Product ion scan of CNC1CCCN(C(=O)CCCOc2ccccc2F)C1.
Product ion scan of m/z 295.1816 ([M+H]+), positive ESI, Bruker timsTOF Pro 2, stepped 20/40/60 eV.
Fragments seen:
84.081 81
115.124 3
125.041 3
152.108 5
181.067 6
183.150 9
264.140 30
295.183 100
CCS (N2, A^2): 160.8
